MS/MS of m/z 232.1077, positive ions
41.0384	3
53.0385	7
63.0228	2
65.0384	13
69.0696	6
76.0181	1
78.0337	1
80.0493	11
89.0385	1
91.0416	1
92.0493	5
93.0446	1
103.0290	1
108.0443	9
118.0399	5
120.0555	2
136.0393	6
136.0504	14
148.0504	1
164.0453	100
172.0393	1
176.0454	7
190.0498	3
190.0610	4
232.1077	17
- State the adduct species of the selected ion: [M+H]+
- Which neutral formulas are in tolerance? C12H13N3O2 (-1.5 ppm), C7H14ClN7 (+2.2 ppm), C7H13F4N3O (+4.1 ppm); 4 CHNOPSFCl formulas within 5 ppm
- Top-ranked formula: C12H13N3O2
- MS2 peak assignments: 190.0610 C9H8N3O2+, 176.0454 C8H6N3O2+, 164.0453 C7H6N3O2+, 136.0504 C6H6N3O+, 118.0399 C6H4N3+, 69.0696 C5H9+, 53.0385 C4H5+, 41.0384 C3H5+
- Annotation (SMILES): CC(C1CC1)n1ncc2cc(C(=O)O)cnc21
- Which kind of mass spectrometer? Orbitrap ID-X, MSn scans merged into one pseudo-MS2
- Which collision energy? merged NCE 20/30/40/60
